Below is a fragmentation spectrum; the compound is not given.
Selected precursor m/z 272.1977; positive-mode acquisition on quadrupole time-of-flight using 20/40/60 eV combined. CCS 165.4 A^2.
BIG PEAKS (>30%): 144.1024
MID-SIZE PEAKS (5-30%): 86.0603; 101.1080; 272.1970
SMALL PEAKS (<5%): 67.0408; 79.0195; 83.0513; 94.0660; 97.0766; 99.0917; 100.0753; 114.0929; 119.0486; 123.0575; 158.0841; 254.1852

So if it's [M+H]+, the molecule itself is 272.1977 - 1.0073 = 271.1904 Da.
My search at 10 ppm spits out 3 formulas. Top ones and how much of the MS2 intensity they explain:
C13H25N3O3 +3.1 ppm, 95%
C11H22FN7 -6.1 ppm, 21%
C13H25F4N -7.0 ppm, 0%
m/z 144.1024 cannot arise from C11H22FN7, but from C13H25N3O3 it is readily C7H14NO2+.
Top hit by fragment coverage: C13H25N3O3 [+3.1 ppm, RDBE 3]
Given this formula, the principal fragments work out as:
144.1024 C7H14NO2+, loss of C6H12N2O
101.1080 C5H13N2+, loss of C8H13NO3
94.0660 C6H8N+, loss of C7H18N2O3
86.0603 C4H8NO+, loss of C9H18N2O2
Solution: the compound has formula C13H25N3O3 and SMILES COC1CC(CO)N(CC(=O)N2CCN(C)CC2)C1.
